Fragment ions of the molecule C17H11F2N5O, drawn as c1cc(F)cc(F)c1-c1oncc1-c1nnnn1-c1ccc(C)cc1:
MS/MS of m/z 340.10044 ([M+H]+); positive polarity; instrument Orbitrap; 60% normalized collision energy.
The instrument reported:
68.04903 115
79.05379 154 C6H7+
91.05379 195 C7H7+
95.04869 54
106.06472 125
116.04911 57
118.06464 181
131.02989 60
140.03015 92
141.01413 999
141.02570 212
143.06007 69
145.07553 190
152.03046 47 C8H4F2N+
170.07082 162
173.07069 145
